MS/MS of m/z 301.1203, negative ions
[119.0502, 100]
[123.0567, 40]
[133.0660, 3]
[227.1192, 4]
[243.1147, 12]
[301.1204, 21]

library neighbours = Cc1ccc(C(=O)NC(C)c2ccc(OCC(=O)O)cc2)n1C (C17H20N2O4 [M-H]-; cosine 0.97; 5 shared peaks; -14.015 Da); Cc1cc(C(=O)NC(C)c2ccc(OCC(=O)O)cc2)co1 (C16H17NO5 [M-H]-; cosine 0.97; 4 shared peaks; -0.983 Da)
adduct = [M-H]-
neutral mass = 302.1267
candidate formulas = C9H18N8O2S (+0.8 ppm), C9H15F5N6 (-0.9 ppm), C16H18N2O4 (+3.0 ppm), C14H15FN6O (-5.2 ppm), C15H21F2O2P (+9.4 ppm); 40 CHNOPSFCl formulas within 10 ppm
formula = C16H18N2O4
fragments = 243.1147 C14H15N2O2-; 227.1192 C14H15N2O-; 133.0660 C9H9O-; 123.0567 C6H7N2O-; 119.0502 C8H7O-
smiles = CC(NC(=O)c1cccn1C)c1ccc(OCC(=O)O)cc1
instrument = Bruker timsTOF Pro 2
collision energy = 20 eV
ccs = 183.5
